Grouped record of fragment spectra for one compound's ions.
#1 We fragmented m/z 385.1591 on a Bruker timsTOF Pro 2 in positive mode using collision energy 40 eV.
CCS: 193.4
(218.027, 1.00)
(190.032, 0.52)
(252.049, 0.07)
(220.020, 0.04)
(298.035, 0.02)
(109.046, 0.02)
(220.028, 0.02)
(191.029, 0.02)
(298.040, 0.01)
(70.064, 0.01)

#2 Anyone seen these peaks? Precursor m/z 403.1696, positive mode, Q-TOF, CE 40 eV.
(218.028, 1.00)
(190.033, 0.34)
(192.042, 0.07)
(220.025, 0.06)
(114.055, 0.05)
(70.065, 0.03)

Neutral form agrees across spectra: 402.1624 from 385.1591 as [M+H-H2O]+, 402.1623 from 403.1696 as [M+H]+.
- Anyone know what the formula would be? C21H26N2O4S
- Determine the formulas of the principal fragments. from the [M+H-H2O]+ precursor, 252.049 C15H10NOS+, 218.027 C11H8NO2S+, 190.032 C10H8NOS+
- Any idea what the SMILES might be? COc1ccc(-c2ncc(C(=O)N3CCCC3C3COCCC3(C)O)s2)cc1
